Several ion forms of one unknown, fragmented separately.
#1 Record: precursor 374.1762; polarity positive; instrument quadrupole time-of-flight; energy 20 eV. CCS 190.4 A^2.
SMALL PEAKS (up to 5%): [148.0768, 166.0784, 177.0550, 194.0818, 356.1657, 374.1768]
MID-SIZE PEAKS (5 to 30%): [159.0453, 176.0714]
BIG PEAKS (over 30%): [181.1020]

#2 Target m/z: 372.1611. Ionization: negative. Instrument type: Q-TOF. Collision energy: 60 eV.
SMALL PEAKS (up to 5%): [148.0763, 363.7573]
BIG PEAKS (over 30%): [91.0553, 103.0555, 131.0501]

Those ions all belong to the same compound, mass 373.1689 from 374.1762 as [M+H]+; 373.1684 from 372.1611 as [M-H]-.
formula: C24H23NO3
fragments: from the [M-H]- precursor, 131.0501 C9H7O-; 103.0555 C8H7-; 91.0553 C7H7-
smiles: O=C(CCc1ccccc1C(=O)O)NC(Cc1ccccc1)c1ccccc1
